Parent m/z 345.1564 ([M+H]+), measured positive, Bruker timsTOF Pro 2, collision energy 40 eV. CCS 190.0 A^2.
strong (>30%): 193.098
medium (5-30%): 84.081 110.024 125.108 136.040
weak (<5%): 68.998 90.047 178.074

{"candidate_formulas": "C17H20N4O4 (+1.9 ppm), C13H26ClFN2O5 (-6.7 ppm), C10H25N4O7P (+8.8 ppm); 61 CHNOPSFCl formulas within 10 ppm", "formula": "C17H20N4O4", "precursor_ion": "C17H21N4O4+", "fragments": "193.098 C10H13N2O2+, 136.040 C7H6NO2+, 125.108 C7H13N2+", "groups": "amide; nitro; benzene ring; pyrimidine", "smiles": "Cc1nc(C(C)(C)C)[nH]c(=O)c1C(=O)NCc1cccc([N+](=O)[O-])c1", "name": "2-tert-butyl-4-methyl-N-[(3-nitrophenyl)methyl]-6-oxo-1,6-dihydropyrimidine-5-carboxamide"}
